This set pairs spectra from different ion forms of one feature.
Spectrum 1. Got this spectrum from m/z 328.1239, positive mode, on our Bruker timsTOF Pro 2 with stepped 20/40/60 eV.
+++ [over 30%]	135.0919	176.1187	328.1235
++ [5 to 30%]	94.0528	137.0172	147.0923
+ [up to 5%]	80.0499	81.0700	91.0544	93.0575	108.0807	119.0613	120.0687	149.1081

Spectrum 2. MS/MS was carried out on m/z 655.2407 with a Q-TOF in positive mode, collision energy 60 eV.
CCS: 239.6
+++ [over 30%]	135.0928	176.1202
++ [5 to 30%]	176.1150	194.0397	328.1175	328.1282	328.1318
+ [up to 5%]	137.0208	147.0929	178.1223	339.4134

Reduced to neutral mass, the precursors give 327.1166 from 328.1239 as [M+H]+, 327.1167 from 655.2407 as [2M+H]+.
1. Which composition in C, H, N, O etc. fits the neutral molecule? C16H17N5OS
2. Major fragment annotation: from the [M+H]+ precursor, 176.1187 C10H14N3+; 147.0923 C9H11N2+; 137.0172 C6H5N2S+; 135.0919 C8H11N2+; 94.0528 C5H6N2+
3. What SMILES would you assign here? c1cc(-c2noc(CN3CCc4c(ncn4C4CC4)C3)n2)cs1
4. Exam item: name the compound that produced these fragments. 5-({1-cyclopropyl-1H,4H,5H,6H,7H-imidazo[4,5-c]pyridin-5-yl}methyl)-3-(thiophen-3-yl)-1,2,4-oxadiazole
